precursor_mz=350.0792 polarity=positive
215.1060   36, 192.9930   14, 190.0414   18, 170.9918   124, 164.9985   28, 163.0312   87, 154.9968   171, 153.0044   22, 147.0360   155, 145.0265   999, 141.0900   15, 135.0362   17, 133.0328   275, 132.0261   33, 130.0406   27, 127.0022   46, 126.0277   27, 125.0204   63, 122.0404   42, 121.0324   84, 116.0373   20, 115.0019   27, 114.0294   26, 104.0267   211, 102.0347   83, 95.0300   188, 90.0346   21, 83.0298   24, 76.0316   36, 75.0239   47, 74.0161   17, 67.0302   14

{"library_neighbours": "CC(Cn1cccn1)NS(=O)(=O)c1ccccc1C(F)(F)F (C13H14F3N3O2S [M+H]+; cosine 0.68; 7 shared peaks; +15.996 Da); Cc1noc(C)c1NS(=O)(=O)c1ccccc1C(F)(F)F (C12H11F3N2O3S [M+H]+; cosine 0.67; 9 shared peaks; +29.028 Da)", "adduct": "[M+H]+", "formula": "C13H14F3N3O3S", "fragments": "145.0265 C7H4F3+", "smiles": "CC(C)(C)c1nc(NS(=O)(=O)c2ccccc2C(F)(F)F)no1", "name": "N-(5-tert-butyl-1,2,4-oxadiazol-3-yl)-2-(trifluoromethyl)benzene-1-sulfonamide", "instrument": "Bruker timsTOF Pro 2", "collision_energy": "60 eV", "ccs": "168.4"}
